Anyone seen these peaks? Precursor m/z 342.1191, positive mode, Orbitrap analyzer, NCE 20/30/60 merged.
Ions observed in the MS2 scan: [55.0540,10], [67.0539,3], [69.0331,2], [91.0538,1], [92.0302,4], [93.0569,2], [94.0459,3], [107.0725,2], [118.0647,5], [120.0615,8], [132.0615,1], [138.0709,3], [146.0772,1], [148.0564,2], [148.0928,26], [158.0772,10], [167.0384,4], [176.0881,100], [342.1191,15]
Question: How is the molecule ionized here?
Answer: [M+H]+
Question: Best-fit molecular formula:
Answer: C14H17F2N5OS
Question: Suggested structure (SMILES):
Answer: O=C(Nc1cn[nH]c1-c1nccs1)C1CCN(CC(F)F)CC1
